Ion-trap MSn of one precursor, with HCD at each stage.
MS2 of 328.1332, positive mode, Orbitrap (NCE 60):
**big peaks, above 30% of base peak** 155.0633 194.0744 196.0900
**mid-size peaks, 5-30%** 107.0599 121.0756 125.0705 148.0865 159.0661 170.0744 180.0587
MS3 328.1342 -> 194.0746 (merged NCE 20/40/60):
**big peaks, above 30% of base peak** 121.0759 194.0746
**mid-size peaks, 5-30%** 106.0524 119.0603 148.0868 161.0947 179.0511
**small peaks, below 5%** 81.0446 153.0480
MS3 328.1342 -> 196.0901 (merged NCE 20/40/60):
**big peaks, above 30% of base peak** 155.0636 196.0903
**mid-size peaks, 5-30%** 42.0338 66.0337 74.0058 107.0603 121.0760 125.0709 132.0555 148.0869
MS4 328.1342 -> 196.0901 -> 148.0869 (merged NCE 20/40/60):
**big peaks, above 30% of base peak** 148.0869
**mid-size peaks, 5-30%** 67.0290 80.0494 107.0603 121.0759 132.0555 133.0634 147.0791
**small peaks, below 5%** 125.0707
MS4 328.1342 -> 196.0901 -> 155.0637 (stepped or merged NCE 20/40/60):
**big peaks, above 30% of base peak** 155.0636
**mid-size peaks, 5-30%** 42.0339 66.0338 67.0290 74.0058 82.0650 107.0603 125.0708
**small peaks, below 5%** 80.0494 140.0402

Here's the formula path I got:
C15H18N7S+ -(C6H6N4)-> C9H12N3S+
C15H18N7S+ -(C6H4N4)-> C9H14N3S+ -(CH4S)-> C8H10N3+
C15H18N7S+ -(C6H4N4)-> C9H14N3S+ -(C2H3N)-> C7H11N2S+
- Give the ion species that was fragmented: [M+H]+
- Give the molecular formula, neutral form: C15H17N7S
- Candidate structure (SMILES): c1(SC)nc(C)cc(N(C)C2CN(c3nccnc3C#N)C2)n1
